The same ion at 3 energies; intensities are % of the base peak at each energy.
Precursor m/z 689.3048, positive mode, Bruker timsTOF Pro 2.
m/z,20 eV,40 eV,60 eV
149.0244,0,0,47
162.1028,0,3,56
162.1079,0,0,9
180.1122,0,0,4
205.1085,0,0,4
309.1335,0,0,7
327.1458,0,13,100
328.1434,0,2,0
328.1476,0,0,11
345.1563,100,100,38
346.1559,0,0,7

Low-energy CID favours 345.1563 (C17H21N4O4+), whereas high-energy CID favours 327.1458 (C17H19N4O3+).
- Ion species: [2M+H]+
- Formula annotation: C17H20N4O4
- Molecular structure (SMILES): Cn1cnnc1C1CC(O)C(CNC(=O)c2cccc3c2OCO3)C1
